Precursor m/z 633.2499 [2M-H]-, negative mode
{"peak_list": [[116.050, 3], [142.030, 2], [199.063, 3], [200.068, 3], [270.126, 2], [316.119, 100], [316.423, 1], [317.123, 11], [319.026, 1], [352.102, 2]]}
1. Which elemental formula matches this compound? C18H15N5O
2. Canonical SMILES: C(=O)(Cc1ccc(C#N)cc1)Nc1cccc(-c2n[nH]c(C)n2)c1
3. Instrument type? Bruker timsTOF Pro 2
4. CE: 20 eV
5. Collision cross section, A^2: 250.3
